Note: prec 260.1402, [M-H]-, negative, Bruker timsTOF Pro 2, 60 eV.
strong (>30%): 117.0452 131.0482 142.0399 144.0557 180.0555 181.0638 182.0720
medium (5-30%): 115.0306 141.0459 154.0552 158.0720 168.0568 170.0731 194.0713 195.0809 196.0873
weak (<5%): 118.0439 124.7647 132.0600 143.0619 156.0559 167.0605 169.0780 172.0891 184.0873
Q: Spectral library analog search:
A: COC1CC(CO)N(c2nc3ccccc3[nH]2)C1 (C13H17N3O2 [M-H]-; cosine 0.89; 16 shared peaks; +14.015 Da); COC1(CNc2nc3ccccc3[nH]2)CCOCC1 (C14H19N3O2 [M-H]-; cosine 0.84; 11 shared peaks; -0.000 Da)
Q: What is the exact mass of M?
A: 261.1477
Q: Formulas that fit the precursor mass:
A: C14H19N3O2 (-1.0 ppm), C7H19N9S (-3.6 ppm), C12H24NO3P (-7.3 ppm), C12H18F3N3 (+8.4 ppm), C10H15N9 (+9.3 ppm); 10 CHNOPSFCl formulas within 10 ppm
Q: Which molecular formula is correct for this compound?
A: C14H19N3O2
Q: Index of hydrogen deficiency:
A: 7
Q: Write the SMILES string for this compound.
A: COCC1CC(OC)CN1c1nc2ccccc2[nH]1
Q: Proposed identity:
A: 2-[(2S,4S)-4-methoxy-2-(methoxymethyl)pyrrolidin-1-yl]-1H-1,3-benzodiazole
